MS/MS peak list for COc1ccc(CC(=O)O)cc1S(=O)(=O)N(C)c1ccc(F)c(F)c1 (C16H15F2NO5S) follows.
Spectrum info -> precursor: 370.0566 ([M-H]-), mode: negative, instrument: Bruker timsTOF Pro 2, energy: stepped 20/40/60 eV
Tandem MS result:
**Large (over 30%)** 105.034 [C7H5O-]; 119.050 [C8H7O-]; 142.045; 168.996; 184.019; 227.073; 311.044
**Medium (5 to 30%)** 212.086; 242.100; 291.035; 291.053
**Small (up to 5%)** 121.027 [C7H5O2-]
CCS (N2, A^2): 183.8
